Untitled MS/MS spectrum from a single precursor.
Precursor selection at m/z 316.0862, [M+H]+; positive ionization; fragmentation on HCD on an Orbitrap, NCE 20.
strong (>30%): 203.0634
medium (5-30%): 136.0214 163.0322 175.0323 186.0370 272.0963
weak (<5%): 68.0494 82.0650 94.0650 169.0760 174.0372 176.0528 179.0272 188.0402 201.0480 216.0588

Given [M+H]+, one obtains M = 316.0862 - 1.0073 = 315.0789 Da.
Candidates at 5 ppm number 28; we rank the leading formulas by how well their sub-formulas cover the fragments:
C14H13N5O2S -0.2 ppm, 100%
C8H12F3N5O5 -0.4 ppm, 95%
C13H15ClFN3O3 +1.0 ppm, 89%
C11H14FN5O3S -3.9 ppm, 88%
C10H16ClF2N3O4 -2.6 ppm, 86%
Flag: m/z 136.0214 has no C8H12F3N5O5-derived formula; C14H13N5O2S gives C7H6NS+.
Highest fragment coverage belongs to C14H13N5O2S, which deviates by -0.2 ppm and has RDBE 11.
The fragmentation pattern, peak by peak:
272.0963 C13H14N5S+, loss of carbon dioxide (CO2)
203.0634 C11H11N2S+, loss of C3H3N3O2
186.0370 C11H8NS+, loss of C3H6N4O2
175.0323 C9H7N2S+, loss of C5H7N3O2
163.0322 C8H7N2S+, loss of C6H7N3O2
136.0214 C7H6NS+, loss of C7H8N4O2
Candidate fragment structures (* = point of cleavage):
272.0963 *c1cn(C2CCN(c3nc4ccccc4s3)C2)nn1
203.0634 *C1CCN(c2nc3ccccc3s2)C1
136.0214 *c1nc2ccccc2s1
The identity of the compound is O=C(O)c1cn(C2CCN(c3nc4ccccc4s3)C2)nn1, formula C14H13N5O2S.
